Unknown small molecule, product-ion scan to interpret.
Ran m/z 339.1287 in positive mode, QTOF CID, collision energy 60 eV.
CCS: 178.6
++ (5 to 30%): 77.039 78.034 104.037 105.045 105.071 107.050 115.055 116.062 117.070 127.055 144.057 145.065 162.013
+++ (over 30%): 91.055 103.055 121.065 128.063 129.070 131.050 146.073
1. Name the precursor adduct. [M+H]+
2. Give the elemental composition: C18H18N4OS
3. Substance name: 2-{5-[2-(3-methoxyphenyl)pyrrolidin-1-yl]-1,3,4-thiadiazol-2-yl}pyridine
4. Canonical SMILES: COc1cccc(C2CCCN2c2nnc(-c3ccccn3)s2)c1
